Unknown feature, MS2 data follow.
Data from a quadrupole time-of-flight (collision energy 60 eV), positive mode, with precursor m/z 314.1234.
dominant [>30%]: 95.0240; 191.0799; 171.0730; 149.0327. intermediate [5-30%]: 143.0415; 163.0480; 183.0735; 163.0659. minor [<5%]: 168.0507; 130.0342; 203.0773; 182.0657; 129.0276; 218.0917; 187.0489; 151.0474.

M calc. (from [M+H]+): 314.1234 - 1.0073 = 313.1161 Da
37 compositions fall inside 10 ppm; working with C13H14F3N5O (+3.4 ppm; RDBE 8).
Explaining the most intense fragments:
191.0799 C8H10F3N2+, loss of C5H5N3O
171.0730 C8H9F2N2+, loss of C5H6FN3O
163.0659 C9H8FN2+, loss of C4H7F2N3O
163.0480 C6H6F3N2+, loss of C7H9N3O
149.0327 C5H4F3N2+, loss of C8H11N3O
143.0415 C6H5F2N2+, loss of C7H10FN3O
95.0240 C4H3N2O+, loss of C9H12F3N3
Suggested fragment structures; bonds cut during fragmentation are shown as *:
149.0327 *C(*)c1ncc(C(F)(F)F)[nH]1
95.0240 *C(=O)c1cc[nH]n1
These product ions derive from c1cc(C(=O)N2CCCC(c3ncc(C(F)(F)F)[nH]3)C2)n[nH]1, molecular formula C13H14F3N5O.
